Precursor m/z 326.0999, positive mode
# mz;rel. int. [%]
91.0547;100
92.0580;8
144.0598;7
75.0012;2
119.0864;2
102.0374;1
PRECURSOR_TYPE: [M+H]+. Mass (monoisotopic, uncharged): 325.0919. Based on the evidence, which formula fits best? C14H19N3O2S2. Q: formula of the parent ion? C14H20N3O2S2+. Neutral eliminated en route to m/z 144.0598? C9H10O2S. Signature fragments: 91.0547 = benzyl/tropylium. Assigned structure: CC(C)c1nnc(NS(=O)(=O)CC(C)c2ccccc2)s1. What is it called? 2-phenyl-N-[5-(propan-2-yl)-1,3,4-thiadiazol-2-yl]propane-1-sulfonamide. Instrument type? Bruker timsTOF Pro 2. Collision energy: 40 eV. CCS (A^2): 169.7.
